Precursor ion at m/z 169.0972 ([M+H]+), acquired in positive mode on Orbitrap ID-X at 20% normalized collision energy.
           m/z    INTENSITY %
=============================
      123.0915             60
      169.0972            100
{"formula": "C8H12N2O2", "neutral_losses": "CH2O2 (formic acid (or H2O + CO)) to 123.0915", "name": "2-(3,5-dimethyl-1H-pyrazol-4-yl)propanoic acid", "smiles": "Cc1[nH]nc(C)c1C(C)C(=O)O"}
